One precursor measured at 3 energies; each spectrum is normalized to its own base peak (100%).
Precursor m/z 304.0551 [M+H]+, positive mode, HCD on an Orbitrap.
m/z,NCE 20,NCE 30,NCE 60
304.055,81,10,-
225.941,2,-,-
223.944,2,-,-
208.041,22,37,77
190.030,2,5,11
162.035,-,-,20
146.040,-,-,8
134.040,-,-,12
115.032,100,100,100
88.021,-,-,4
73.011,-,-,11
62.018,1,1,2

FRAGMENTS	190.030 C10H5FNO2+; 162.035 C9H5FNO+; 134.040 C8H5FN+; 115.032 C4H7N2S+
FORMULA	C14H10FN3O2S
SMILES	Cc1cnc(NC(=O)c2c[nH]c3c(F)cccc3c2=O)s1
